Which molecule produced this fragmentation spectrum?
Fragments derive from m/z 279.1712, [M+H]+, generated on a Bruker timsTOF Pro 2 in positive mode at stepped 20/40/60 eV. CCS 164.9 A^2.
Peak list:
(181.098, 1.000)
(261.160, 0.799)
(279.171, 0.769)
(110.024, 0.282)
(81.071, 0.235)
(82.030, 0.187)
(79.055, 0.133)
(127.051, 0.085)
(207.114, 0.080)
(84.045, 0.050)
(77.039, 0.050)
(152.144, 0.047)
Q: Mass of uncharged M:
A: 278.1630
Q: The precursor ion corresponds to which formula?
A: C15H23N2O3+
Q: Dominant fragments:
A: 261.160 C15H21N2O2+, 207.114 C11H15N2O2+, 181.098 C9H13N2O2+, 127.051 C5H7N2O2+, 110.024 C5H4NO2+, 82.030 C4H4NO+, 81.071 C6H9+, 79.055 C6H7+
Q: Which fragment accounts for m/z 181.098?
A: C9H13N2O2+
Q: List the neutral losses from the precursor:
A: H2O (water) to 261.160
Q: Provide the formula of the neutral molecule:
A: C15H22N2O3
Q: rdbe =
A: 6
Q: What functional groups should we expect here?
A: amide, morpholine
Q: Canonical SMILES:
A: Cc1cc(C(=O)N2CC(C)(C)OC3(CCCC3)C2)on1
